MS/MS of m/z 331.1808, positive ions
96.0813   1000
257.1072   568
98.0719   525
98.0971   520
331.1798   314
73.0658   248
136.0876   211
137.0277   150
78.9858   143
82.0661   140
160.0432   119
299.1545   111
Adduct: [M+H]+
Formula: C14H26N4O3S
Fragments: 257.1072 C10H17N4O2S+, 98.0971 C6H12N+, 98.0719 C4H8N3+, 96.0813 C6H10N+, 73.0658 C4H9O+
Smiles: COC(C)CS(=O)(=O)N1CCCC(Cn2nc(C)nc2C)C1
Instrument: Bruker timsTOF Pro 2
Collision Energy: 40 eV
Ccs: 171.5
